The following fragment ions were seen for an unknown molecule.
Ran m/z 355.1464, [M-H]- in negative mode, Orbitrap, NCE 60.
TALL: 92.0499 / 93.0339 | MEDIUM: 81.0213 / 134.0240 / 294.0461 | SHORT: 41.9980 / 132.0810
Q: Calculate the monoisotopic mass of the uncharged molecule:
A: 356.1536
Q: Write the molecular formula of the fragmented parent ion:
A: C20H20FN2O3-
Q: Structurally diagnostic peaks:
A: 41.9980 = cyanate
Q: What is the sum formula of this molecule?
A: C20H21FN2O3
Q: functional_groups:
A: amide; lactam; benzene ring; aryl fluoride
Q: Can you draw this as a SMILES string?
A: N(CC1CC(=O)N(Cc2ccc(F)cc2)C1)C(=O)COc1ccccc1
